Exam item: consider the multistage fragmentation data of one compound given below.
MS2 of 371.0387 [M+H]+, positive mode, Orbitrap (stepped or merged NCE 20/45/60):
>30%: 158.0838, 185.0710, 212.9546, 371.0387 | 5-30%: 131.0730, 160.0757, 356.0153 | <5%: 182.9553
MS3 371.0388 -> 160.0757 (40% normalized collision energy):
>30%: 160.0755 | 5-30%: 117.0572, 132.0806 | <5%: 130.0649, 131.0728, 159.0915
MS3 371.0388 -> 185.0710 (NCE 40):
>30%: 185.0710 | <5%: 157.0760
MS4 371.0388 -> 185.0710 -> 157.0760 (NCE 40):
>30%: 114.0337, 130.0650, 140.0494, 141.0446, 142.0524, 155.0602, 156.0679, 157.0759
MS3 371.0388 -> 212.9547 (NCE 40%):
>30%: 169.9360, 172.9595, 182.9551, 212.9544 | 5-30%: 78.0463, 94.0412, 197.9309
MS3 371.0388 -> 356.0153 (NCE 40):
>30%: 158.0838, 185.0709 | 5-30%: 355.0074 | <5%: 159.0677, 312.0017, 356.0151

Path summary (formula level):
C18H16BrN2O2+ -(C7H7BrO)-> C11H9N2O+ -(CO)-> C10H9N2+
C18H16BrN2O2+ -(C10H10N2)-> C8H6BrO2+
C18H16BrN2O2+ -(CH3)-> C17H13BrN2O2+
1. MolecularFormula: C18H15BrN2O2
2. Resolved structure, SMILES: COc1ccc(Br)cc1C(=O)Nc1cccc2nc(C)ccc12
